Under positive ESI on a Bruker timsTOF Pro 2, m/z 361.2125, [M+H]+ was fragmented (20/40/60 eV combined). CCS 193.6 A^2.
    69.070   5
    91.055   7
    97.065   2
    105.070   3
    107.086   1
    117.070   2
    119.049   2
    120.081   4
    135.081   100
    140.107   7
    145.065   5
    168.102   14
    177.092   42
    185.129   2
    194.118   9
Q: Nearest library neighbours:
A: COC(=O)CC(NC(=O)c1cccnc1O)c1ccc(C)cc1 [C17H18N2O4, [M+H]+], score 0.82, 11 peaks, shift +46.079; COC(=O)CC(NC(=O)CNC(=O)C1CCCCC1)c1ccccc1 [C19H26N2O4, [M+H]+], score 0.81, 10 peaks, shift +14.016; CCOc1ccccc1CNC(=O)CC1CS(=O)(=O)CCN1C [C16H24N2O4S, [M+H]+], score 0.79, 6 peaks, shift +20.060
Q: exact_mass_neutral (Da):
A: 360.2049
Q: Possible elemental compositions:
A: C20H28N2O4 (+0.9 ppm), C23H27F3 (-3.5 ppm), C11H27F3N8S (+5.8 ppm), C16H24N8O2 (+8.3 ppm); 40 CHNOPSFCl formulas within 10 ppm
Q: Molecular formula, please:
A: C20H28N2O4
Q: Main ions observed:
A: 194.118 C11H16NO2+; 177.092 C11H13O2+; 168.102 C9H14NO2+; 135.081 C9H11O+; 91.055 C7H7+
Q: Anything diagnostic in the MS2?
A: 91.055 = benzyl/tropylium
Q: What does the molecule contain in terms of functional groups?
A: ester, amide, methoxy, benzene ring
Q: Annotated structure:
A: COC(=O)CC(NC(=O)C(C)NC(=O)C1CCCC1)c1ccc(C)cc1
